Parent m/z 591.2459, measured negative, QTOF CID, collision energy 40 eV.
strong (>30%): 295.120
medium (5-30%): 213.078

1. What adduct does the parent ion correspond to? [2M-H]-
2. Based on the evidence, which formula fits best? C16H16N4O2
3. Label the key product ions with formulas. 295.120 C16H15N4O2-, 213.078 C11H9N4O-
4. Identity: 3-methyl-N-[2-(3-phenyl-1H-1,2,4-triazol-5-yl)ethyl]furan-2-carboxamide
5. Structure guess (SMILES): Cc1ccoc1C(=O)NCCc1nc(-c2ccccc2)n[nH]1
